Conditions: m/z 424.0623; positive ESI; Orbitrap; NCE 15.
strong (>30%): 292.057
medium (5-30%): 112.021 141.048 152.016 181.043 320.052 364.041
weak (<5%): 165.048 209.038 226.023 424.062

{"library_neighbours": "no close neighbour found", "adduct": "[M+H]+", "candidate_formulas": "C17H12ClF2N5O4 (+1.0 ppm), C17H17N3O6S2 (-2.0 ppm), C15H8F3N7O5 (+2.7 ppm), C16H15FN5O4PS (-3.8 ppm); 126 CHNOPSFCl formulas within 5 ppm", "formula": "C17H17N3O6S2", "precursor_ion": "C17H18N3O6S2+", "fragments": "364.041 C15H14N3O4S2+, 320.052 C14H14N3O2S2+, 226.023 C9H10N2OS2+, 181.043 C8H9N2OS+, 165.048 C8H9N2S+, 152.016 C7H6NOS+, 141.048 C6H9N2S+, 112.021 C5H6NS+", "neutral_losses": "C2H4O2 (acetic acid) to 364.041", "rdbe": "11", "smiles": "CC(=O)OCC1=C(C(=O)O)N2C(=O)C(NC(=O)CSc3ccncc3)C2SC1", "name": "cephapirin"}
